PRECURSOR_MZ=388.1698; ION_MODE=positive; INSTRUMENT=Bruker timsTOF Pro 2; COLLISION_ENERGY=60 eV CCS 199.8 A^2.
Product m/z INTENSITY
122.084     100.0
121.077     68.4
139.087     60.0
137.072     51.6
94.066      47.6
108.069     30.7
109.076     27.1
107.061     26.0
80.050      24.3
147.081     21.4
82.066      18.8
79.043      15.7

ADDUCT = [M+H]+
FORMULA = C20H25N3O3S
GROUPS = aniline nitrogen, sulfonamide, benzene ring, pyridine, piperidine
SMILES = CN(C)c1ccc(S(=O)(=O)N2CCC3(CC2)OCCc2ccccc23)cn1
